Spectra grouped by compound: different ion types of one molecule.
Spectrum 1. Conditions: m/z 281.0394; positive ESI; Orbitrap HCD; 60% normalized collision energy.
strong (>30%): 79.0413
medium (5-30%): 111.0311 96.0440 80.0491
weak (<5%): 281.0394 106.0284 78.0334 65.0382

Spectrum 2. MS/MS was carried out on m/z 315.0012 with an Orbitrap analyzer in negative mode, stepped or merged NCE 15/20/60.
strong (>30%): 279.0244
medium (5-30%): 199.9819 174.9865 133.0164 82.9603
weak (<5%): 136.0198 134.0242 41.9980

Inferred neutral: 280.0321 from 281.0394 as [M+H]+; 280.0318 from 315.0012 as [M+Cl]-
- What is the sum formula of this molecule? C12H9FN2O3S
- What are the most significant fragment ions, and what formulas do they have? from the [M+H]+ precursor, 106.0284 C6H4NO+, 80.0491 C5H6N+, 79.0413 C5H5N+, 78.0334 C5H4N+
- SMILES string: O=C(Nc1ccc(S(=O)(=O)F)cc1)c1ccncc1
